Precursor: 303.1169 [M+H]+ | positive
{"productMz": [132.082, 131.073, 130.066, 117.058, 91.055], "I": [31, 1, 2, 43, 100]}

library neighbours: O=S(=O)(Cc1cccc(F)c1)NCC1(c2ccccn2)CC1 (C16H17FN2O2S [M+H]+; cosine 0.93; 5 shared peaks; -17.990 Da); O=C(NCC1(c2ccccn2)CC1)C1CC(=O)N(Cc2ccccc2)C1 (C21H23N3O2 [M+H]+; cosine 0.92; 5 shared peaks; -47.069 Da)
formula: C16H18N2O2S
groups: sulfonamide; benzene ring; pyridine
name: 1-phenyl-N-{[1-(pyridin-2-yl)cyclopropyl]methyl}methanesulfonamide
smiles: O=S(=O)(Cc1ccccc1)NCC1(c2ccccn2)CC1
instrument: Bruker timsTOF Pro 2
collision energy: 40 eV
ccs: 167.1
